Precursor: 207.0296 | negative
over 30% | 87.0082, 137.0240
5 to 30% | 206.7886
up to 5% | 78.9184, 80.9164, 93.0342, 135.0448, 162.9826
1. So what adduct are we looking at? [M-H]-
2. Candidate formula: C10H8O5
3. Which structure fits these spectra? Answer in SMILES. CC(=O)C(=O)Oc1ccccc1C(=O)O
4. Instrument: Orbitrap ID-X
5. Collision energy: NCE 20
